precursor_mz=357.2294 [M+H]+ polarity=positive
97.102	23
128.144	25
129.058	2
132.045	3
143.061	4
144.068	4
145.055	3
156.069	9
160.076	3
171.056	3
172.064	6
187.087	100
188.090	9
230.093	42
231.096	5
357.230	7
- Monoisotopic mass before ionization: 356.2212
- Formula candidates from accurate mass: C14H34Cl2N6 (-0.2 ppm), C20H28N4O2 (+2.5 ppm), C12H32N6O4S (+4.3 ppm); 33 CHNOPSFCl formulas within 10 ppm
- Neutral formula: C20H28N4O2
- Can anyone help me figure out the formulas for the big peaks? 230.093 C12H12N3O2+; 187.087 C11H11N2O+; 128.144 C8H18N+
- Any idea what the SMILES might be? COc1ccc(-n2ccc(CNC(=O)N(C)C3CCC(C)CC3)n2)cc1
- MS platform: Bruker timsTOF Pro 2
- Which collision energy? 20/40/60 eV combined
- Collision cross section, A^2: 195.0
